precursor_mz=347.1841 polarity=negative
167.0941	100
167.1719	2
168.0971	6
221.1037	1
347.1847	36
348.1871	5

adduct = [M-H]-
neutral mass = 348.1910
formula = C16H24N6O3
fragments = 167.0941 C7H11N4O-
smiles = N1(C(=O)CCCc2nc(C(C)C)no2)CCOC(c2nc(C)n[nH]2)C1
instrument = Bruker timsTOF Pro 2
collision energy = 20 eV
ccs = 188.8
